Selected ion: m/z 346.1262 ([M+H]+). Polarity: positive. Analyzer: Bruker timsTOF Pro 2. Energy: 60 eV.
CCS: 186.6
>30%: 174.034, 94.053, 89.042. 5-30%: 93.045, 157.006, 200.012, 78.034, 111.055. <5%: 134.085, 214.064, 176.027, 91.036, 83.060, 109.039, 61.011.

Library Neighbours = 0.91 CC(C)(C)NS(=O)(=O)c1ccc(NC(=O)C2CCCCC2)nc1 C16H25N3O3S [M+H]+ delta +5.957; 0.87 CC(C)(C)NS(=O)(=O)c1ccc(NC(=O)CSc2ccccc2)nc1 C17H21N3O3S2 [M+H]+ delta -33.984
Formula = C14H23N3O3S2
Groups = amide, sulfonamide, thioether, pyridine
Smiles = c1cc(NC(=O)C(CC)SC)ncc1S(=O)(=O)NC(C)(C)C
